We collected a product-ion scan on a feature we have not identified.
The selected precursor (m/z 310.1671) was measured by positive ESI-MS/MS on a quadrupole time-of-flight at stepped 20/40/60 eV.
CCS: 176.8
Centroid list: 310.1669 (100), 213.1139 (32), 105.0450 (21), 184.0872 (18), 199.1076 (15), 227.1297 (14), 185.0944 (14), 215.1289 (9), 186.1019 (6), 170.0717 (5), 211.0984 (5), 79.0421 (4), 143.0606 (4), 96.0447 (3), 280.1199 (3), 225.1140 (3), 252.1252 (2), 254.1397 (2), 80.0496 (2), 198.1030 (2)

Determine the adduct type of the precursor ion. [M+H]+
What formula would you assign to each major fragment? 227.1297 C13H15N4+; 215.1289 C12H15N4+; 213.1139 C12H13N4+; 211.0984 C12H11N4+; 186.1019 C11H12N3+; 184.0872 C11H10N3+; 170.0717 C10H8N3+; 105.0450 C6H5N2+
Which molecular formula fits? C17H19N5O
IHD? 11
Notes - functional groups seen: aniline nitrogen; pyridine; pyrimidine
Can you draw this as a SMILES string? Cc1cc(CN(C)c2nc(-c3ccncc3)nc(C)c2C)no1
